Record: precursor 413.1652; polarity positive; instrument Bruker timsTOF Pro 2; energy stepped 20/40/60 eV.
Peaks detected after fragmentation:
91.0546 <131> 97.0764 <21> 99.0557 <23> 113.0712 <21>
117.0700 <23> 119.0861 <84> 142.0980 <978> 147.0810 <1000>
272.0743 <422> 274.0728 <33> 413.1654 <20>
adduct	[M+H]+
formula	C21H24N4O3S
groups	amide; urea; benzene ring; piperazine; thiophene
smiles	CC(C)c1ccc(C(=O)Nc2sccc2C(=O)N2CCN3C(=O)NCC3C2)cc1
